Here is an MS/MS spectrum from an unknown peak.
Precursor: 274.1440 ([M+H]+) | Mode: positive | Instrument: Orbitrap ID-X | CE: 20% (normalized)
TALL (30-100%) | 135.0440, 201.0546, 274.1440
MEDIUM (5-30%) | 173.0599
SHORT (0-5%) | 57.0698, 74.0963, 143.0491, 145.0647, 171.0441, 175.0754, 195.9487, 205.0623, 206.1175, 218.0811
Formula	C16H19NO3
Smiles	CC(C)CNC(=O)C=CC=Cc1ccc2c(c1)OCO2
Name	Piperlonguminine
